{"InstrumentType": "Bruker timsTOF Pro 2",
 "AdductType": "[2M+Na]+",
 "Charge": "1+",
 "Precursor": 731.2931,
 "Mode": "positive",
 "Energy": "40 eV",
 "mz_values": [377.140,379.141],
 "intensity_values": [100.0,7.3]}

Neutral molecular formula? C19H22N4OS
Best-matching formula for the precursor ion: C38H44N8NaO2S2+
